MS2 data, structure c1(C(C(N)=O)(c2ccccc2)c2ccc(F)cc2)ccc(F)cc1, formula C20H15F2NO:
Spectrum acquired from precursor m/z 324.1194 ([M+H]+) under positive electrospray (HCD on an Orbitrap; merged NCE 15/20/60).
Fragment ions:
104.0491;40 (C7H6N+),
122.0398;64 (C7H5FN+),
183.0605;28 (C13H8F+),
200.0871;83 (C13H11FN+),
218.0777;13 (C13H10F2N+),
228.0822;100 (C14H11FNO+),
246.0734;10 (C14H10F2NO+),
324.1199;9 (C20H16F2NO+)
